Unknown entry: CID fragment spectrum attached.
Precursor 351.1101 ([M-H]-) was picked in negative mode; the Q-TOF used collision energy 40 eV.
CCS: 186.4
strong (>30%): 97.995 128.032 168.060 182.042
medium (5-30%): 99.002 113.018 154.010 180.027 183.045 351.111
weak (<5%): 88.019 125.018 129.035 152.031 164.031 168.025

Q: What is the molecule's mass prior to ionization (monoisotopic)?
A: 352.1169
Q: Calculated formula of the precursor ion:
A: C16H17F2N4OS-
Q: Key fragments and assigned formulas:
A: 182.042 C9H6F2NO-, 128.032 C6H4F2N-, 97.995 C3H2N2S-
Q: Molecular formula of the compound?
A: C16H18F2N4OS
Q: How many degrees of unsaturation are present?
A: 9
Q: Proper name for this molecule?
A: N-(3,4-difluorophenyl)-3-[4-(1,3-thiazol-2-yl)piperazin-1-yl]propanamide
Q: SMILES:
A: O=C(CCN1CCN(c2nccs2)CC1)Nc1ccc(F)c(F)c1
